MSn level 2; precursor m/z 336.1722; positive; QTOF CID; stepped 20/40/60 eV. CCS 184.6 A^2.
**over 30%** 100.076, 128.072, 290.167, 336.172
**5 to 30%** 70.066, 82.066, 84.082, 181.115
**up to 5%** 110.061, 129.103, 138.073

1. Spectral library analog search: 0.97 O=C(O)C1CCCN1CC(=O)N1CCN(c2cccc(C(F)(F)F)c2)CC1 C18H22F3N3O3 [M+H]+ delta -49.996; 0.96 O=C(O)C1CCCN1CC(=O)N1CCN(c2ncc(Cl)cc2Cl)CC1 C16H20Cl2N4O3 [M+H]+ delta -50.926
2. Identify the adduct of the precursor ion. [M+H]+
3. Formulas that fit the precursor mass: C10H22FN9OS (-0.8 ppm), C17H22FN3O3 (+1.2 ppm), C15H27FNO4P (-3.7 ppm), C16H27ClFNO3 (-4.3 ppm), C12H20F3N7O (-9.6 ppm); 35 CHNOPSFCl formulas within 10 ppm
4. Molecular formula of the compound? C17H22FN3O3
5. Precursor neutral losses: CH2O2 (formic acid (or H2O + CO)) to 290.167
6. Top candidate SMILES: O=C(O)C1CCCN1CC(=O)N1CCN(c2ccccc2F)CC1
